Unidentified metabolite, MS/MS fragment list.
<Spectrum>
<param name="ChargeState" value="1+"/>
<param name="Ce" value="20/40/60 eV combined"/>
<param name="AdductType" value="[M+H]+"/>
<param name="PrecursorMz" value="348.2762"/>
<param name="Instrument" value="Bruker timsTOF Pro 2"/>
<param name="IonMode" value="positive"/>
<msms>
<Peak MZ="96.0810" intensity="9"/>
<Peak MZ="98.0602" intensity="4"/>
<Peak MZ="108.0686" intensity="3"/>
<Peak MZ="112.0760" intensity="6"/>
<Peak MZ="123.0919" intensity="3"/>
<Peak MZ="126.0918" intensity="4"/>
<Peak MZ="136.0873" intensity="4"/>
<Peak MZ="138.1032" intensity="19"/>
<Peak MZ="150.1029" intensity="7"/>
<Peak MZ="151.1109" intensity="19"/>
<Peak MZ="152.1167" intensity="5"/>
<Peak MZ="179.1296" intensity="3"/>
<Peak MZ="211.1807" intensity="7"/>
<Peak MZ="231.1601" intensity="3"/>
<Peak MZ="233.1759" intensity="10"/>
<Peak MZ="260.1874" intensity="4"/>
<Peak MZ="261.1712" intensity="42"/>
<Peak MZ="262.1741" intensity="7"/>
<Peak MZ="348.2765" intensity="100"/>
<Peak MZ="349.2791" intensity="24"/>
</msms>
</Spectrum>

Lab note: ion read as [M+H]+, so M = 348.2762 - 1.0073 = 347.2689 Da.
8 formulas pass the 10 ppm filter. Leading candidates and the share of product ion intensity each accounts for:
C19H33N5O +1.2 ppm, 80%
C19H41NS2 +2.5 ppm, 23%
C18H37NO5 +5.0 ppm, 32%
In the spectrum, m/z 211.1807 is attributed to C12H23N2O+ from C19H33N5O, which C18H37NO5 cannot reproduce.
The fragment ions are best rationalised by C19H33N5O (delta +1.2 ppm, RDBE 6).
Given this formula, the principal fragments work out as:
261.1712 C14H21N4O+, loss of C5H13N
233.1759 C13H21N4+, loss of C6H13NO
151.1109 C10H15O+, loss of C9H19N5
138.1032 C7H12N3+, loss of C12H22N2O
96.0810 C6H10N+, loss of C13H24N4O
Fragments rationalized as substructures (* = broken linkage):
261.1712 *C(=O)C1CCN(Cc2cc(C)nc(N(C)C)n2)CC1
233.1759 *C1CCN(Cc2cc(C)nc(N(C)C)n2)CC1
138.1032 *c1cc(C)nc(N(C)C)n1
96.0810 *CN1CCC(*)CC1
The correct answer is 1-{[2-(dimethylamino)-6-methylpyrimidin-4-yl]methyl}-N-(3-methylbutan-2-yl)piperidine-4-carboxamide, C19H33N5O, SMILES Cc1cc(CN2CCC(C(=O)NC(C)C(C)C)CC2)nc(N(C)C)n1.
